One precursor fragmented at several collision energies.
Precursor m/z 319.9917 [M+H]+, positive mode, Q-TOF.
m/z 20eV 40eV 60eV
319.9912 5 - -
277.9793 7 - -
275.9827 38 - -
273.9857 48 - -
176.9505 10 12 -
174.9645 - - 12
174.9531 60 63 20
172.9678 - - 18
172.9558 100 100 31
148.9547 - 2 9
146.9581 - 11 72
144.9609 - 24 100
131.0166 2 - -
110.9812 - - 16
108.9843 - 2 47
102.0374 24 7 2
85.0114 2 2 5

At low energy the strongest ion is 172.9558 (C7H3Cl2O+), but at high energy 144.9609 (C6H3Cl2+) outgrows it.
Peak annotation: 273.9857 C11H10Cl2NOS+; 172.9558 C7H3Cl2O+; 144.9609 C6H3Cl2+; 108.9843 C6H2Cl+; 102.0374 C4H8NS+. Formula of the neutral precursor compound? C12H11Cl2NO3S. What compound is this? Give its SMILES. O=C(NC1(C(=O)O)CCSC1)c1cc(Cl)ccc1Cl.
